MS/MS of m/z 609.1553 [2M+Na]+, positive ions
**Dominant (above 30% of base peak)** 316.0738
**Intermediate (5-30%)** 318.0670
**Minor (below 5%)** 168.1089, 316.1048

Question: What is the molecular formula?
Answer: C13H15N3O3S
Question: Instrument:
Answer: Bruker timsTOF Pro 2
Question: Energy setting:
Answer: 40 eV
Question: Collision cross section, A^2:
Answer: 244.0
